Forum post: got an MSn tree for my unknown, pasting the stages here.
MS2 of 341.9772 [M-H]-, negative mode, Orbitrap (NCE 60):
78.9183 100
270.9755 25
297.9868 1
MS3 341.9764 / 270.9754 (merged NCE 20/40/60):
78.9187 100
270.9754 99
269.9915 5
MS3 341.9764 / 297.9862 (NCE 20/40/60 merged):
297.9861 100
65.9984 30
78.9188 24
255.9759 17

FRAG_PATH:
C16H9BrNO3-, minus C2HNO2 gives C14H8BrO-
C16H9BrNO3-, minus CO2 gives C15H9BrNO-
FORMULA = C16H10BrNO3
SMILES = c1cc(-c2ccc(Br)cc2)ccc1C1=C(O)C(=O)NC1=O
